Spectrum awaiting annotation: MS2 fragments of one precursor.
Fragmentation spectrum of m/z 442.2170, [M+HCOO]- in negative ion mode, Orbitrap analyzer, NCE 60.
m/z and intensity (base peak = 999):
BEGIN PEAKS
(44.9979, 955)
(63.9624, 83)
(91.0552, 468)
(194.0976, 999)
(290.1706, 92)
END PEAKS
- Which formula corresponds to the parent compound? C23H31N3OS
- Structure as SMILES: CN(C)C1CCCCC1NC(=S)NC(c1ccccc1)C(O)c1ccccc1
